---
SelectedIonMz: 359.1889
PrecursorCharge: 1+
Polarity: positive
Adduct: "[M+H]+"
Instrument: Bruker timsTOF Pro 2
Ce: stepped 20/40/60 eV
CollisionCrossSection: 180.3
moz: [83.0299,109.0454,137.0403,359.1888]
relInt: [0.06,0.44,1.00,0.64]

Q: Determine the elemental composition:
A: C19H23FN4O2
Q: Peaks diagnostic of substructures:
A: 109.0454 = fluorobenzyl
Q: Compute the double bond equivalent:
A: 10
Q: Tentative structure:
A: CCOc1ccnc(N2CCCN(C(=O)c3ccc(F)cc3C)CC2)n1
